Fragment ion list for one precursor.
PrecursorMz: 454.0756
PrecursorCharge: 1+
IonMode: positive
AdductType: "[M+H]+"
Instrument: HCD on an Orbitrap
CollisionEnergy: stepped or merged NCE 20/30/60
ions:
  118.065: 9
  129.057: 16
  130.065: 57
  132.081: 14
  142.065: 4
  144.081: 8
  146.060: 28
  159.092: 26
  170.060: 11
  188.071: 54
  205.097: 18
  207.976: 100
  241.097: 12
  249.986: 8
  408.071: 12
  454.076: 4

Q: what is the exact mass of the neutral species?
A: 453.0688
Q: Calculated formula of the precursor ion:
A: C22H21BrN3O3+
Q: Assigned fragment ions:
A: 207.976 C9H7BrN+; 188.071 C11H10NO2+; 130.065 C9H8N+
Q: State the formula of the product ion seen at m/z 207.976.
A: C9H7BrN+
Q: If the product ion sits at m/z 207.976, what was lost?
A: C13H14N2O3
Q: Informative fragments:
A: 159.092 = tryptophan immonium; 130.065 = indolylmethyl (quinolinium)
Q: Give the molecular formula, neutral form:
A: C22H20BrN3O3
Q: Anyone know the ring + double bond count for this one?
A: 14
Q: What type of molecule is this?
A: Carboxylic acids and derivatives
Q: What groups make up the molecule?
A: carboxylic acid; amide; benzene ring; indole; aryl bromide
Q: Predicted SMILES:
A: C(=O)(CCn1ccc2c(Br)cccc21)NC(Cc1c[nH]c2ccccc12)C(=O)O
